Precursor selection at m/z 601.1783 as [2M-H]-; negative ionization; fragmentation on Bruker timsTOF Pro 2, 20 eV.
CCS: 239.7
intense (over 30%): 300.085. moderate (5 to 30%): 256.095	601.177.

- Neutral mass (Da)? 301.0926
- Composition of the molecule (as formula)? C14H14F3NO3
- Annotated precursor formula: C28H27F6N2O6-
- Common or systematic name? 5-(4,4-difluorocyclohexaneamido)-2-fluorobenzoic acid
- Structure, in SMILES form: O=C(O)c1cc(NC(=O)C2CCC(F)(F)CC2)ccc1F
